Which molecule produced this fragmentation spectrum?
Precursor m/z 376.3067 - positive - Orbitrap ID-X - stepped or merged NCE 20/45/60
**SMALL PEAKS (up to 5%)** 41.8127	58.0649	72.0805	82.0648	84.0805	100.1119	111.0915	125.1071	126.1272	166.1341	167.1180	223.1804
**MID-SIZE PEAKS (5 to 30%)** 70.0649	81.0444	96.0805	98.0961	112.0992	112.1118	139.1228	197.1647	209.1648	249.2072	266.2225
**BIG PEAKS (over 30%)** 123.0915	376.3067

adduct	[M+H]+
formula	C21H37N5O
smiles	CC(C(=O)N1CCCCCC1)N1CCCN(Cc2nccn2C(C)C)CC1
